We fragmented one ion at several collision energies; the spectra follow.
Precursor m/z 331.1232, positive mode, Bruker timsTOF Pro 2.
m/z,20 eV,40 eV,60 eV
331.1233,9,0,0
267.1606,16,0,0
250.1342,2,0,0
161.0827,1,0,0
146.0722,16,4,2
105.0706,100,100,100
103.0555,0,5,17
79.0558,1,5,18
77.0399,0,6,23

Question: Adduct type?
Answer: [M+H]+
Question: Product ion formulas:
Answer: 146.0722 C8H8N3+, 105.0706 C8H9+, 103.0555 C8H7+, 79.0558 C6H7+, 77.0399 C6H5+
Question: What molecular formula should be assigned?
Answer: C16H18N4O2S
Question: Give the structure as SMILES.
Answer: Cc1ccccc1CS(=O)(=O)NCCNc1ncccc1C#N
